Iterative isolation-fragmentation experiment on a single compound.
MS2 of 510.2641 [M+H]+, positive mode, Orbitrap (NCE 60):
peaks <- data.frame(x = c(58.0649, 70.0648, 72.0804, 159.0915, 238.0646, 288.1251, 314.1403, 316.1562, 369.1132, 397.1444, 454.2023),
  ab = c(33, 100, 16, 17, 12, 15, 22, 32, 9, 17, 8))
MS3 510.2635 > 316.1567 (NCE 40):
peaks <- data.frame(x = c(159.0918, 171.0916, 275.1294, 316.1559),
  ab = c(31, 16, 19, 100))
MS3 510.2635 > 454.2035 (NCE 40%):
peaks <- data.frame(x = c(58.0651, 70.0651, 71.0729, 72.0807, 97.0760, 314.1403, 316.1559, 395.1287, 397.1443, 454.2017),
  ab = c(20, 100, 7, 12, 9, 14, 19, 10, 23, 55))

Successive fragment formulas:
C26H36N7O2S+ -(C7H18N2O2S)-> C19H18N5+
C26H36N7O2S+ -(C4H8)-> C22H28N7O2S+
What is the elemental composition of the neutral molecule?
C26H35N7O2S
To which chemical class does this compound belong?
Diazinanes / Piperazines
Can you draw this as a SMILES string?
Cc1cnc(Nc2ccc(N3CCN(C)CC3)cc2)nc1Nc1cccc(S(=O)(=O)NC(C)(C)C)c1
